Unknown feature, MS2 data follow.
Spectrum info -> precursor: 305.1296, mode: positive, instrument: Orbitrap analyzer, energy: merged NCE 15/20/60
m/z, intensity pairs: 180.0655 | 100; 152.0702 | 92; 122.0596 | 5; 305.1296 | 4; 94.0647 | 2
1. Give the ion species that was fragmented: [M+H]+
2. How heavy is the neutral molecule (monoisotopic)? 304.1223
3. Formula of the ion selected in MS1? C16H18FN2O3+
4. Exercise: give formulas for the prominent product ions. 180.0655 C9H10NO3+, 152.0702 C8H10NO2+, 122.0596 C7H8NO+
5. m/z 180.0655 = C9H10NO3+
6. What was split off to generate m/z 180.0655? C7H8FN
7. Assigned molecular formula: C16H17FN2O3
8. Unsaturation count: 9
9. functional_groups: amide, benzene ring, pyridine, aryl fluoride
10. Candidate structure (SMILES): Cc1c(OCC(=O)NCc2ccccc2F)c(=O)ccn1C
